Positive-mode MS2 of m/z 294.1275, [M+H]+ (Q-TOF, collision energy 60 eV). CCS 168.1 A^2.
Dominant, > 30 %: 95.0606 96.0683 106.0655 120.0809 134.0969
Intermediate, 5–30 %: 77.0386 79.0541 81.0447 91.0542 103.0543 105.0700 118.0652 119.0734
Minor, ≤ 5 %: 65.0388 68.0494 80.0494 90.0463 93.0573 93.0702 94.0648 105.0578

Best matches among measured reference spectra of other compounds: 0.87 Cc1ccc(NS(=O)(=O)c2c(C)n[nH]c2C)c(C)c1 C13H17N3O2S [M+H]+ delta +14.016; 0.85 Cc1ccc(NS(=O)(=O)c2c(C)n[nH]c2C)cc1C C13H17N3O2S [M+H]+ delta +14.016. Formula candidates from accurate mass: C14H19N3O2S (+1.5 ppm), C13H21ClFNO3 (+2.8 ppm), C11H18ClF2N5 (-5.7 ppm); 28 CHNOPSFCl formulas within 10 ppm. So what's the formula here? C14H19N3O2S. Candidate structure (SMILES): CCc1cccc(N(C)S(=O)(=O)c2c(C)n[nH]c2C)c1. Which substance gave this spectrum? N-(3-ethylphenyl)-N,3,5-trimethyl-1H-pyrazole-4-sulfonamide.
